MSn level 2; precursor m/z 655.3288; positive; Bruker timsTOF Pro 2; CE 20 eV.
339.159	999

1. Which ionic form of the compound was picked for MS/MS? [2M+Na]+
2. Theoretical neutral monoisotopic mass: 316.1699
3. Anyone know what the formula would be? C17H21FN4O
4. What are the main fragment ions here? 339.159 C17H21FN4NaO+
